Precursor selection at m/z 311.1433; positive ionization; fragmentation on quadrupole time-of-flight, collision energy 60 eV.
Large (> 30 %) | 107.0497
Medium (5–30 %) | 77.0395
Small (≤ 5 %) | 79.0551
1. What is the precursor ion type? [M+H]+
2. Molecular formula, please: C15H22N2O3S
3. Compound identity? N-[(4-ethoxyphenyl)methyl]-2-azabicyclo[2.2.1]heptane-2-sulfonamide
4. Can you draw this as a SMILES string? CCOc1ccc(CNS(=O)(=O)N2CC3CCC2C3)cc1
